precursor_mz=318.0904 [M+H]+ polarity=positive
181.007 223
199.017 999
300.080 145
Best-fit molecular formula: C15H15N3O3S. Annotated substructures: amide; thioether; benzene ring; pyrimidine. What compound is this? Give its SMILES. c1cc(NC(=O)c2cnc3n(c2=O)CCS3)ccc1OCC. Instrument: Orbitrap ID-X. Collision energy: NCE 30.
